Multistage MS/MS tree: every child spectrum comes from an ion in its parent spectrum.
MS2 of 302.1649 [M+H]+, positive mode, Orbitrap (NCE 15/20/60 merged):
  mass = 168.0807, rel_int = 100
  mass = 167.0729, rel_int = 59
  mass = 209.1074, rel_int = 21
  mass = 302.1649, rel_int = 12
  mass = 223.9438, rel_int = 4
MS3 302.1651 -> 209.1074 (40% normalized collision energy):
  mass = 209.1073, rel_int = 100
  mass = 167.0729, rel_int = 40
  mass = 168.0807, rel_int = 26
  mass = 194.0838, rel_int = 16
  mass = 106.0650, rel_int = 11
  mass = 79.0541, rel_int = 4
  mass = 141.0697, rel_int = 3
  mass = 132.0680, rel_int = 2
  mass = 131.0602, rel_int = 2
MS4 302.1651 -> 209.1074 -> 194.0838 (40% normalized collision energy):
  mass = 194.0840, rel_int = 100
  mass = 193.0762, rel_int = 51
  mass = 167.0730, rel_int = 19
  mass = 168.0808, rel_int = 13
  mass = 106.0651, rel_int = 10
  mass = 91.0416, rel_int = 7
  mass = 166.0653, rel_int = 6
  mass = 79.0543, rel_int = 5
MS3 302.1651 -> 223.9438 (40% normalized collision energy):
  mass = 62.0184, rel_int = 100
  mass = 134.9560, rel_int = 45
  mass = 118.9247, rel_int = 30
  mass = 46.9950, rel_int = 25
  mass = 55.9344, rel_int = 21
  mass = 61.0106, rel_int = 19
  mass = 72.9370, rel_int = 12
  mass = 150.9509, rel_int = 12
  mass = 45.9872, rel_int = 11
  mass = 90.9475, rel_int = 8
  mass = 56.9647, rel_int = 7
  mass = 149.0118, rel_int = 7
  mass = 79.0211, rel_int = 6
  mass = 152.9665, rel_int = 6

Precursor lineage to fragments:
C20H20N3+ -(C6H7N)-> C14H13N2+ -(CH3)-> C13H10N2+
Candidate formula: C20H19N3. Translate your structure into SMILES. CC(=NN(c1ccccc1)c1ccccc1)c1ccc(N)cc1.
